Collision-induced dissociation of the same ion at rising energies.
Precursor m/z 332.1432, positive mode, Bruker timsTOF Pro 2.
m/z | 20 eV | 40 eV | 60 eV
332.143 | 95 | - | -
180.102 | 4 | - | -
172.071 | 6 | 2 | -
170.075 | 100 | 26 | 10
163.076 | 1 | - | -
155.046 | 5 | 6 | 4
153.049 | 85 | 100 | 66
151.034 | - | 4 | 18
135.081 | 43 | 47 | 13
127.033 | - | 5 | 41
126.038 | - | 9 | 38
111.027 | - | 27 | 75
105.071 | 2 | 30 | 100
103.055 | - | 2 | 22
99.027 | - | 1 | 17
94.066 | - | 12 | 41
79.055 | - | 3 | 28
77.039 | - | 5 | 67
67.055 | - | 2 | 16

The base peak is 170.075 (C7H12N3S+) when the collision energy is low and 105.071 (C8H9+) when it is high.
ADDUCT	[M+H]+
FORMULA	C17H21N3O2S
SMILES	COc1ccc(C)cc1CC(=O)NC1CCc2nc(N)sc2C1
